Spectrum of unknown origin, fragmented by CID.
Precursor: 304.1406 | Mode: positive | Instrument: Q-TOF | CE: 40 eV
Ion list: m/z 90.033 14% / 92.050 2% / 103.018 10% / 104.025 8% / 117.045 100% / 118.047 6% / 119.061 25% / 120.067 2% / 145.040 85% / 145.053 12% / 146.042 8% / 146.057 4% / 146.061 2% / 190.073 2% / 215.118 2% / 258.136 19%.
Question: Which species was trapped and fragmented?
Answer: [M+H]+
Question: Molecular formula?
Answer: C14H17N5O3
Question: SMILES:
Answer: CC(C)CC(NC(=O)c1ccc(-n2cnnn2)cc1)C(=O)O
